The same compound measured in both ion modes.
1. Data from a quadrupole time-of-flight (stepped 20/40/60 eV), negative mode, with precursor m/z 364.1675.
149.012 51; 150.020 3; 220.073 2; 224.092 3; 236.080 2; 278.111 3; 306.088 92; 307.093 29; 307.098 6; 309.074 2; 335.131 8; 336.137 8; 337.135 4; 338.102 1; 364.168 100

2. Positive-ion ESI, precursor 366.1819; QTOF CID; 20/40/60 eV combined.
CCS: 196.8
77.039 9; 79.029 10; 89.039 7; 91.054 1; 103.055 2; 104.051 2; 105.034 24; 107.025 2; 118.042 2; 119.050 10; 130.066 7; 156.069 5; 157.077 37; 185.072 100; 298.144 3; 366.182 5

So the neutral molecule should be 365.1748 from 364.1675 as [M-H]-; 365.1746 from 366.1819 as [M+H]+.
Q: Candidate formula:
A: C21H23N3O3
Q: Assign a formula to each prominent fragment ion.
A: from the [M-H]- precursor, 336.137 C19H18N3O3-, 335.131 C19H17N3O3-, 307.098 C17H13N3O3-, 306.088 C17H12N3O3-
Q: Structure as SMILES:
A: CCOc1ccc(OCC)c(NC(=O)c2ccc(Cn3cccn3)cc2)c1
Q: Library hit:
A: N-(2,5-diethoxyphenyl)-4-[(1H-pyrazol-1-yl)methyl]benzamide
